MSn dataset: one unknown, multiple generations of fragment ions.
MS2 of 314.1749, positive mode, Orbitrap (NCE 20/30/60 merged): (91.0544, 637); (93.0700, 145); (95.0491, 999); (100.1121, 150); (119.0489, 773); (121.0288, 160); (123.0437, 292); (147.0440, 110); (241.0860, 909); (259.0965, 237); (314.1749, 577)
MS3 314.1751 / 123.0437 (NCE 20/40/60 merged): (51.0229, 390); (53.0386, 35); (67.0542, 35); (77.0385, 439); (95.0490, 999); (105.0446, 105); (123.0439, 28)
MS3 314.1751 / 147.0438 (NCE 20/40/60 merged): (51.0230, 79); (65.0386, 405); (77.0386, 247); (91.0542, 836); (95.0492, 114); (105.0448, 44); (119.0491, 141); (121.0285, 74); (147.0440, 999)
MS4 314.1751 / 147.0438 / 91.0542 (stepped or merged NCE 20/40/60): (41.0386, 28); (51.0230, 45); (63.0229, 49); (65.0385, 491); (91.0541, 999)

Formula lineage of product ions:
C19H24NO3+, minus C12H17NO gives C7H7O2+
C19H24NO3+, minus C10H17NO gives C9H7O2+, minus C2O2 gives C7H7+
adduct: [M+H]+
formula: C19H23NO3
smiles: CCN(CC)C(=O)c1ccccc1OCCOc1ccccc1
